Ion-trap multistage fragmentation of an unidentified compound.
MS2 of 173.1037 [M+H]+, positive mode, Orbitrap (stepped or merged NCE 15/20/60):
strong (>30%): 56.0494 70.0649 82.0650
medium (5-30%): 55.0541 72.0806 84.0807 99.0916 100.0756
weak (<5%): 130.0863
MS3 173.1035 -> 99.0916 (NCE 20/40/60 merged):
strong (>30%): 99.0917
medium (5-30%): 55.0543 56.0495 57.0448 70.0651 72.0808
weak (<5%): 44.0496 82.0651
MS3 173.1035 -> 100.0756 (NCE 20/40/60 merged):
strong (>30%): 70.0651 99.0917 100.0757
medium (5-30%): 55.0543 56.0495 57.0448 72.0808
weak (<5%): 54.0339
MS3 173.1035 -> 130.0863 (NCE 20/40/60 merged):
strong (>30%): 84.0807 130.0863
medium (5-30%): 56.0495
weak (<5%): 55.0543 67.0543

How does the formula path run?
C6H13N4O2+ -(CH3N3O)-> C5H10NO+
C6H13N4O2+ -(HN3)-> C6H12NO2+
Formula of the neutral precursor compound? C6H12N4O2
What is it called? azidonorleucine
Suggested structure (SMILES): [N-]=[N+]=NCCCCC(N)C(=O)O
